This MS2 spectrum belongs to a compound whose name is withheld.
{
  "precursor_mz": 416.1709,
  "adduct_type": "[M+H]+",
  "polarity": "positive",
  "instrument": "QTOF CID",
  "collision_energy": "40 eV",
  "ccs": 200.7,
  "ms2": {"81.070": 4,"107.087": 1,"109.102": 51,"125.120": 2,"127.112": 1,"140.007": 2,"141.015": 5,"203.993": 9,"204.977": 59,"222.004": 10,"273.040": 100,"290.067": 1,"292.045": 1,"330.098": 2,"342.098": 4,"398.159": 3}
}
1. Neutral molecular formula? C20H27F2NO4S
2. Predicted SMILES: CC1(C)CC(NC(=O)c2c(F)ccc(S(=O)(=O)C3CCCC3)c2F)C(C)(C)O1
3. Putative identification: 3-(cyclopentanesulfonyl)-2,6-difluoro-N-(2,2,5,5-tetramethyloxolan-3-yl)benzamide
